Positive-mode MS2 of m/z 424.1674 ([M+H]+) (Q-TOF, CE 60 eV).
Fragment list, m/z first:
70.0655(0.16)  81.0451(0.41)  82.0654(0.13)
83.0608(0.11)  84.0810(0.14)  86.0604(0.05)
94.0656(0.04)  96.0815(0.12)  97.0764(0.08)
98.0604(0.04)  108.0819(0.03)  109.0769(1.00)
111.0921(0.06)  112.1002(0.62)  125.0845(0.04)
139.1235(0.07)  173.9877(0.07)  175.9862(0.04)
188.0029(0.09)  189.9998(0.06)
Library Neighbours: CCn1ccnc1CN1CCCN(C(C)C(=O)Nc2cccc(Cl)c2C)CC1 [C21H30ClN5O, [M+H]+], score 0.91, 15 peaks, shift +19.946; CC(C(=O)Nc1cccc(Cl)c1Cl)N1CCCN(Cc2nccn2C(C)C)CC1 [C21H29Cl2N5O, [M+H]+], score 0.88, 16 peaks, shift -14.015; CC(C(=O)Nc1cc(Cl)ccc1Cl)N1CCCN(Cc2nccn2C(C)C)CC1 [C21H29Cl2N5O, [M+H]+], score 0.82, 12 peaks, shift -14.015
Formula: C20H27Cl2N5O
Fragments: 112.1002 C6H12N2+, 109.0769 C6H9N2+, 84.0810 C5H10N+, 81.0451 C4H5N2+, 70.0655 C4H8N+
Smiles: C1CCN(C(C)C(=O)Nc2cccc(Cl)c2Cl)CCN1Cc1nccn1CC
